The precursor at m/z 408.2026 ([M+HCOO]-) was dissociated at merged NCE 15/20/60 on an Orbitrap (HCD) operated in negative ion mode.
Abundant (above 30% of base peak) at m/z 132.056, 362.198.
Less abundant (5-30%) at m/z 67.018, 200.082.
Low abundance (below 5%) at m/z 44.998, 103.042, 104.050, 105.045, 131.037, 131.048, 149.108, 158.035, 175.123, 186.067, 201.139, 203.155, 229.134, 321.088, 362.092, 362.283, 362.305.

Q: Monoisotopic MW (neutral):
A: 363.2059
Q: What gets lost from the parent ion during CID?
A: CH2O2 (formic acid from the adduct) to 362.198
Q: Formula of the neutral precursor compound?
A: C21H25N5O
Q: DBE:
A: 12
Q: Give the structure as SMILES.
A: c1(C2CCCCC2)ncc2n1CCC(C(=O)Nc1ccc3[nH]ncc3c1)C2
